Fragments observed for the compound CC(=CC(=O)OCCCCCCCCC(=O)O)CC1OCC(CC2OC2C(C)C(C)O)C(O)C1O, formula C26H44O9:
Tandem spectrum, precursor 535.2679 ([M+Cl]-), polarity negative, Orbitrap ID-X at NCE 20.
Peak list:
[117.0186 8, 173.1171 28 C9H17O3-, 193.0701 3, 279.1595 4 C16H23O4-, 297.1693 6 C16H25O5-, 325.1623 3, 499.2894 100 C26H43O9-]
